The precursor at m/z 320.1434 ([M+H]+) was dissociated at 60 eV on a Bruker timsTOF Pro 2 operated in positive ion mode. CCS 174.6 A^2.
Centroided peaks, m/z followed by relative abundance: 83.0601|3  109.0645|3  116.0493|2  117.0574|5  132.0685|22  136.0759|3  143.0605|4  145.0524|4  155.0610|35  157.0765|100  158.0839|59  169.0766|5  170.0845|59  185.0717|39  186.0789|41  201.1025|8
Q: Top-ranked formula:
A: C16H21N3O2S
Q: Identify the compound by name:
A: N-[(4-methoxyphenyl)(1-methyl-1H-imidazol-2-yl)methyl]-3-(methylsulfanyl)propanamide
Q: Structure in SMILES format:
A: COc1ccc(C(NC(=O)CCSC)c2nccn2C)cc1
